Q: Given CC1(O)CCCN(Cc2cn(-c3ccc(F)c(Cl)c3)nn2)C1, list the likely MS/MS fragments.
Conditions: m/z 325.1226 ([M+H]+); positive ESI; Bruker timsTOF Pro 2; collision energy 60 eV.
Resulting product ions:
> 30 %: 98.097 [C6H12N+], 99.024, 120.038, 126.035, 128.991 [C6H3ClF+], 146.041, 147.049, 182.017. 5–30 %: 75.024, 96.038 [C6H5F+], 98.016, 100.020, 108.985, 110.098 [C7H12N+], 119.030, 128.108 [C7H14NO+], 135.000, 154.041, 156.002.
